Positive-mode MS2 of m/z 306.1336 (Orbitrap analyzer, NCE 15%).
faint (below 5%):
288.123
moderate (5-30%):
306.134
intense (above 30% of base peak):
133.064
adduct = [M+H]+
formula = C16H19NO5
fragments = 133.064 C9H9O+
smiles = O=C(O)CC1COCCN1C(=O)C1OCCc2ccccc21
